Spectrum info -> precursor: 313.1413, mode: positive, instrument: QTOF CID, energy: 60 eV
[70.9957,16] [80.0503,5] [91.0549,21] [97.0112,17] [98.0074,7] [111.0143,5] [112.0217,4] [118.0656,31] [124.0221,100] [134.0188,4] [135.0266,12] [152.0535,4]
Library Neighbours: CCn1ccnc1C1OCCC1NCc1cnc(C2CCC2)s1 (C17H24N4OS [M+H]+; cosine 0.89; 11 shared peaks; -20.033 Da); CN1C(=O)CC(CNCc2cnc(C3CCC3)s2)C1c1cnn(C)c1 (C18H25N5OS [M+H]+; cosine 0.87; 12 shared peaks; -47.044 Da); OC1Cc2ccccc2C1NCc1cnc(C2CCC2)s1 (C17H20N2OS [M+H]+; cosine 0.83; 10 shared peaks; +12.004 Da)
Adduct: [M+H]+
Formula: C15H24N2OS2
Fragments: 152.0535 C8H10NS+; 135.0266 C8H7S+; 124.0221 C6H6NS+; 112.0217 C5H6NS+; 111.0143 C5H5NS+; 98.0074 C4H4NS+; 97.0112 C5H5S+; 70.9957 C3H3S+
Rdbe: 5
Smiles: CC1(C)CCN(Cc2cnc(C3CCC3)s2)CCS1=O
Name: 4-[(2-cyclobutyl-1,3-thiazol-5-yl)methyl]-7,7-dimethyl-1lambda4,4-thiazepan-1-one
